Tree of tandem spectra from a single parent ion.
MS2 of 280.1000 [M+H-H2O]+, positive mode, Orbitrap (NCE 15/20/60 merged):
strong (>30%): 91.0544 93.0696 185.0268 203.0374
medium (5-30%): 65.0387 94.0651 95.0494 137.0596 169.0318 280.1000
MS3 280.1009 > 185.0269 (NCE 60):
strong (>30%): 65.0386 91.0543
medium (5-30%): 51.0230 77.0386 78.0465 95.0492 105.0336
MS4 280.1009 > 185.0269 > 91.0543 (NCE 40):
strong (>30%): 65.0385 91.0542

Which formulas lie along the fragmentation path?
C14H18NO3S+ -(C6H9N)-> C8H9O3S+ -(CH2O3S)-> C7H7+
Which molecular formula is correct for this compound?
C14H19NO4S
Write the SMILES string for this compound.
COc1ccc(C)cc1S(=O)(=O)N1CC(O)(C2CC2)C1
So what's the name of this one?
3-cyclopropyl-1-(2-methoxy-5-methylbenzenesulfonyl)azetidin-3-ol
